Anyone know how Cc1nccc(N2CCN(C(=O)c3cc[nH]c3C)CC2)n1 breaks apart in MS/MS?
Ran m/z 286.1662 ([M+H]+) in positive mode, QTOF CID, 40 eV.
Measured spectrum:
108.0449;1.000 C6H6NO+, 136.0874;0.407 C7H10N3+, 179.1295;0.279 C9H15N4+, 177.1028;0.229 C10H13N2O+, 109.0767;0.061 C6H9N2+, 110.0722;0.058 C5H8N3+, 95.0611;0.045 C5H7N2+, 80.0503;0.028 C5H6N+, 106.0657;0.027
